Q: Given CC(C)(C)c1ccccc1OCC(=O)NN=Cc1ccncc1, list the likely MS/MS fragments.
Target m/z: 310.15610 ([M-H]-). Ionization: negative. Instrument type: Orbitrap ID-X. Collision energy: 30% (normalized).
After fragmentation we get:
DOMINANT, >30%: m/z 149.09628
INTERMEDIATE, 5-30%: m/z 206.11758; 252.14964; 310.15494
MINOR, <5%: m/z 160.05066
